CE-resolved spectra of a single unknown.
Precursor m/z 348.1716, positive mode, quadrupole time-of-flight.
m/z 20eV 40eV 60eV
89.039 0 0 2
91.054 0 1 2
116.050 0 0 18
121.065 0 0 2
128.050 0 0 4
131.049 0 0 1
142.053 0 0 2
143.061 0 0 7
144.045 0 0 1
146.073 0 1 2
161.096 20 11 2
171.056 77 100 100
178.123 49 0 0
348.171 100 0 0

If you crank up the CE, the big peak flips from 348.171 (C21H22N3O2+) to 171.056 (C10H7N2O+).
Ion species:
[M+H]+
Assign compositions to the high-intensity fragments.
178.123 C11H16NO+, 171.056 C10H7N2O+, 161.096 C11H13O+, 116.050 C8H6N+
Formula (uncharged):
C21H21N3O2
Best-matching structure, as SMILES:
COc1ccc(C2CCCN2C(=O)Nc2cccc3cnccc23)cc1
Annotated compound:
N-(isoquinolin-5-yl)-2-(4-methoxyphenyl)pyrrolidine-1-carboxamide
